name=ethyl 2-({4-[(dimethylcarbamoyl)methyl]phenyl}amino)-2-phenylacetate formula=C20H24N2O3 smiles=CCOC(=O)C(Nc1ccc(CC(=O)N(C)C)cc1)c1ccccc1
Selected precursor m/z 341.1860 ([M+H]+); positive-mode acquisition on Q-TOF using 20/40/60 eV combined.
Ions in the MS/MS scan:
msms <- data.frame(mass_to_charge = c(267.1501, 106.0654, 180.0816, 79.0544, 107.0494, 268.1447, 91.0544, 194.0971, 135.0445, 163.0761, 77.0386, 135.0811, 178.1109, 341.1866, 222.0920, 295.1439),
  ab = c(100, 80, 46, 44, 38, 35, 29, 27, 24, 19, 15, 9, 9, 9, 7, 7),
  assignment = c("C17H19N2O+", "C7H8N+", "C13H10N+", "C6H7+", "C7H7O+", NA, "C7H7+", "C14H12N+", "C8H7O2+", "C10H11O2+", "C6H5+", "C9H11O+", "C10H14N2O+", "C20H25N2O3+", "C15H12NO+", "C18H19N2O2+"))
CCS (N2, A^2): 192.3
